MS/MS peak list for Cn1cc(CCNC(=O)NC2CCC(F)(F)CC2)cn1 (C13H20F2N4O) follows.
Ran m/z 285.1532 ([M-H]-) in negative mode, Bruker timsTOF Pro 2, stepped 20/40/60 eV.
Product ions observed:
107.0614 8 C6H7N2-
114.0729 7 C6H9FN-
157.0775 73
167.0939 100 C7H11N4O-
177.0862 16 C7H11F2N2O-
177.0986 8
265.1475 93 C13H18FN4O-
285.1564 54 C13H19F2N4O-
